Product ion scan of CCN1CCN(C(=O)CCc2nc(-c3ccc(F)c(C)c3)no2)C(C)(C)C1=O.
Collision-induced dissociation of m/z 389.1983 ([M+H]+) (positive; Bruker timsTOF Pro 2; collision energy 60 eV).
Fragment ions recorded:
205.078 5 C11H10FN2O+
188.051 5 C11H7FNO+
163.070 6
162.073 25
160.056 5
153.103 32
151.067 36 C8H8FN2+
140.108 100 C8H14NO+
126.092 31 C7H12NO+
125.108 5 C7H13N2+
125.072 22
112.077 13 C6H10NO+
109.077 9 C6H9N2+
109.046 26 C7H6F+
98.061 5 C5H8NO+
72.081 7 C4H10N+
